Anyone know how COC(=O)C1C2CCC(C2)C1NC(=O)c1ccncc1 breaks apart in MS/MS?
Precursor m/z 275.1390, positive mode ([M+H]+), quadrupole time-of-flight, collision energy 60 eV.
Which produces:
strong (>30%): 79.042 80.050 105.046 121.041 149.036
medium (5-30%): 77.039 78.034 91.055 95.061 96.045 123.056
weak (<5%): 87.044 94.066 135.056 144.082 161.071
Collision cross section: 170.8
